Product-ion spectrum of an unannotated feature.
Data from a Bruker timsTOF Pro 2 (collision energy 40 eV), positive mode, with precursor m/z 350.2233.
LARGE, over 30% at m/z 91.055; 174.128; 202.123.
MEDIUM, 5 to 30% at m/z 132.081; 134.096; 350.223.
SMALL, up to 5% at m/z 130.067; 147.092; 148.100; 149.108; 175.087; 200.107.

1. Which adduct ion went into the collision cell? [M+H]+
2. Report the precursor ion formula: C22H28N3O+
3. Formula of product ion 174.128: C12H16N+
4. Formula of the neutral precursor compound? C22H27N3O
5. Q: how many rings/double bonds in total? 11
6. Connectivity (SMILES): c1ccccc1CN1CCCC(C(=O)N2CCCC2c2ccncc2)C1
